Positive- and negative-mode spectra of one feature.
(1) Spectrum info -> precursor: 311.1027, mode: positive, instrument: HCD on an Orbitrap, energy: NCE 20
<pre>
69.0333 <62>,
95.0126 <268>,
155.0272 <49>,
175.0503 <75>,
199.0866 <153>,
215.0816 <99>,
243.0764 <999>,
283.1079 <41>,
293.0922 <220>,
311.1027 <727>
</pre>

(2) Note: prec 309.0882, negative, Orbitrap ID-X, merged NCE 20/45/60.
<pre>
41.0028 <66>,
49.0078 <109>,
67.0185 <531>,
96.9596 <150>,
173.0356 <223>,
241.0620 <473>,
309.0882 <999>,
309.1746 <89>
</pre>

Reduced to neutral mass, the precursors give 310.0954 from 311.1027 as [M+H]+; 310.0955 from 309.0882 as [M-H]-.
{"formula": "C17H14N2O4", "fragments": "from the [M+H]+ precursor, 293.0922 C17H13N2O3+, 243.0764 C13H11N2O3+, 215.0816 C12H11N2O2+, 199.0866 C12H11N2O+, 95.0126 C5H3O2+", "smiles": "Cc1ccc(NC(=O)c2ccco2)cc1NC(=O)c1ccco1", "name": "N-[5-(2-furoylamino)-2-methylphenyl]-2-furamide"}
